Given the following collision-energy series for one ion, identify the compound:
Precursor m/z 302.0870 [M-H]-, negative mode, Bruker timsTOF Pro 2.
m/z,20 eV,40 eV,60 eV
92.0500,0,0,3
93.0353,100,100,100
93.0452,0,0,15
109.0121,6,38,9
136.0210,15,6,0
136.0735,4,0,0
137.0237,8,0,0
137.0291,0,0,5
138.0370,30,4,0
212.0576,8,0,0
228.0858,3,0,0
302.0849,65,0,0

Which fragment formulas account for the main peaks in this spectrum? 138.0370 C7H8NS-, 136.0210 C7H6NS-, 109.0121 C6H5S-, 93.0353 C6H5O-. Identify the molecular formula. C16H17NO3S. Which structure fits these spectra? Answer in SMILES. O=C(O)c1ccccc1OCCN1CCc2sccc2C1.
